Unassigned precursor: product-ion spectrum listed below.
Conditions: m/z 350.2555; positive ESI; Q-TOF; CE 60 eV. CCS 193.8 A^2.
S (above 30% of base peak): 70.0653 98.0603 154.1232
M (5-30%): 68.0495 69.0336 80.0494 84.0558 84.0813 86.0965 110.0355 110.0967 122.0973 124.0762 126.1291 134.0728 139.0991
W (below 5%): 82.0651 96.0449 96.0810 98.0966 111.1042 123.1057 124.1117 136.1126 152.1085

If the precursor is [M+H]+, then M = 350.2555 - 1.0073 = 349.2482 Da.
Elemental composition C18H31N5O2 (+1.3 ppm, RDBE 6), picked from 11 formulas within 10 ppm.
Major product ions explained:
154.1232 C9H16NO+, loss of C9H16N4O
98.0603 C5H8NO+, loss of C13H24N4O
86.0965 C5H12N+, loss of C13H20N4O2; leucine/isoleucine immonium
84.0813 C5H10N+, loss of C13H22N4O2
70.0653 C4H8N+, loss of C14H24N4O2; pyrrolinium (proline/pyrrolidine immonium)
Substructure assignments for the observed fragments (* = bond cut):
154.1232 *C(=O)C1CCN(CC(C)C)C1
98.0603 *C(=O)C1CCN(*)C1
Solution: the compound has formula C18H31N5O2 and SMILES CC(C)CC(NC(=O)C1CCN(CC(C)C)C1)C(=O)Nc1cc[nH]n1.
